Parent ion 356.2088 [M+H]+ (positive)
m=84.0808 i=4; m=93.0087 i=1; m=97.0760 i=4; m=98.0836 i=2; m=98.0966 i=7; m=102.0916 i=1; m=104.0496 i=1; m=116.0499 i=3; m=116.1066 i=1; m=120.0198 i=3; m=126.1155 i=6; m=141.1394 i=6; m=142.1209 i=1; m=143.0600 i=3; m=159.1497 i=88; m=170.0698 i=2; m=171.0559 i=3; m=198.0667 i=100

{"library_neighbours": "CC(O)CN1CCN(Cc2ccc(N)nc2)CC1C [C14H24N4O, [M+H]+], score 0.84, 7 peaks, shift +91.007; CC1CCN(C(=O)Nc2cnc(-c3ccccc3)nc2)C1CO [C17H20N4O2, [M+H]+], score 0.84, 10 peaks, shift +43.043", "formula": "C19H25N5O2", "fragments": "198.0667 C11H8N3O+, 159.1497 C8H19N2O+, 141.1394 C8H17N2+, 126.1155 C7H14N2+, 98.0966 C6H12N+, 97.0760 C5H9N2+, 84.0808 C5H10N+", "rdbe": "10", "groups": "alcohol, tertiary amine, urea, benzene ring, piperazine, pyrimidine", "smiles": "CC(O)CN1CCN(C(=O)Nc2cnc(-c3ccccc3)nc2)C(C)C1", "instrument": "Bruker timsTOF Pro 2", "collision_energy": "20/40/60 eV combined", "ccs": "195.6"}
